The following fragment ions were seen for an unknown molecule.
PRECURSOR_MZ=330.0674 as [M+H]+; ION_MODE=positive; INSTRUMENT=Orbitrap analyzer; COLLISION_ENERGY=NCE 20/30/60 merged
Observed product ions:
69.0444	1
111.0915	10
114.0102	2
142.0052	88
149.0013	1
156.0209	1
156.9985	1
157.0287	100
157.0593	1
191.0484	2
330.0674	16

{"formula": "C13H16ClN3O3S", "name": "N-(3-chloro-4-methoxyphenyl)-1-(propan-2-yl)-1H-imidazole-4-sulfonamide", "smiles": "COc1ccc(NS(=O)(=O)c2cn(C(C)C)cn2)cc1Cl"}
